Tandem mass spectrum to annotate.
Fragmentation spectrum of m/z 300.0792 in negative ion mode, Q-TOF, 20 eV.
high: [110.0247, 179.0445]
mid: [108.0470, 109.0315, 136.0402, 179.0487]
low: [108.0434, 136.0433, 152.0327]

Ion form [M-H]-; neutral M computed as 300.0792 + 1.0073 = 301.0865.
Accurate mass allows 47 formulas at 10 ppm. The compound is C15H12FN3O3 (+0.7 ppm, 11 rings plus double bonds).
What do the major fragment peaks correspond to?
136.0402 C7H6NO2-, loss of C8H5FN2O
110.0247 C5H4NO2-, loss of C10H7FN2O
Matched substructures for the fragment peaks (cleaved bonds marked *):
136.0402 *C(C)NC(=O)c1ccoc1
110.0247 *NC(=O)c1ccoc1
Hence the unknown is CC(NC(=O)c1ccoc1)c1nc(-c2cccc(F)c2)no1, corresponding to C15H12FN3O3.
Stereochemistry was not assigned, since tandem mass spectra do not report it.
